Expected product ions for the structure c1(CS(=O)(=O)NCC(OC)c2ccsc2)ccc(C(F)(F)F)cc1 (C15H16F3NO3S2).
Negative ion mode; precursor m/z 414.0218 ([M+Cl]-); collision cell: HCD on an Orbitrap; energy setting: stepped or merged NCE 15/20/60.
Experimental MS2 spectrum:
# + [up to 5%]
124.0217
# ++ [5 to 30%]
63.9617 68.9950 78.9726 112.9847
# +++ [over 30%]
64.9695 91.9803 378.0434 [C15H15F3NO3S2-]
